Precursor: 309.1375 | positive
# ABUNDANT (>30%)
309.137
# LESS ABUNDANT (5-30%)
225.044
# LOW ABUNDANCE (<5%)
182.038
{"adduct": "[M+H]+", "neutral_mass": "308.1307", "formula": "C14H20N4O2S", "rdbe": "7", "smiles": "CCCCCCn1c(=O)c2c(nc3n2CCS3)n(C)c1=O", "instrument": "Orbitrap ID-X", "collision_energy": "20% (normalized)"}
